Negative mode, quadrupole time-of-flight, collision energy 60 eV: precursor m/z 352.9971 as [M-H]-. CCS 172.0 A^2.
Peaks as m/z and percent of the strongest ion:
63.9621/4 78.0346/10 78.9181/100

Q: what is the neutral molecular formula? C14H15BrN2O2S. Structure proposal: Cc1cc(S(=O)(=O)NCc2cccnc2)c(C)cc1Br.
